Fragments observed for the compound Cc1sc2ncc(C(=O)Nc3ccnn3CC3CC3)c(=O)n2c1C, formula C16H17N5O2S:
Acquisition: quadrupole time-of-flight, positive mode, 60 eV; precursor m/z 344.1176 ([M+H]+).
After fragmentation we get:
139.0332;100 <C6H7N2S+>
207.0227;9 <C9H7N2O2S+>
141.0289;6
134.0354;4 <C6H4N3O+>
70.9953;3
106.0407;2 <C5H4N3+>
112.0223;2
Collision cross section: 180.9
